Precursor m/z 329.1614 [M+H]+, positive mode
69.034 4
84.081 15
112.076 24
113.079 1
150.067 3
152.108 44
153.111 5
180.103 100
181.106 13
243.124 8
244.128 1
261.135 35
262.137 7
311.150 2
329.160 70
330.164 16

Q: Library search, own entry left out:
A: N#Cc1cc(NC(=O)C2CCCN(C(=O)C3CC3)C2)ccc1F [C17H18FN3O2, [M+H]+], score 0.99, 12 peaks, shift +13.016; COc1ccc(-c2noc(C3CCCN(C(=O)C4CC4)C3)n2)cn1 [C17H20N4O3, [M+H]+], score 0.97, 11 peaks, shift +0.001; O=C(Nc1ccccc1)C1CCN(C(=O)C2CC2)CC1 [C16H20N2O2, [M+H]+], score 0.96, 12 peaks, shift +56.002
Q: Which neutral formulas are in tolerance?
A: C9H22ClFN8O2 (+0.9 ppm), C12H23F3N4OS (-1.0 ppm), C17H20N4O3 (+1.8 ppm), C15H22F2N4S (+2.4 ppm), C12H26FN2O5P (-6.7 ppm); 45 CHNOPSFCl formulas within 10 ppm
Q: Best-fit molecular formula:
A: C17H20N4O3
Q: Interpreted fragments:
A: 261.135 C13H17N4O2+, 180.103 C10H14NO2+, 152.108 C9H14NO+
Q: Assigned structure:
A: Cc1noc2ncc(NC(=O)C3CCCN(C(=O)C4CC4)C3)cc12
Q: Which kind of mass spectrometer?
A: Bruker timsTOF Pro 2
Q: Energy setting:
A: 20 eV
Q: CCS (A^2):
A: 177.8
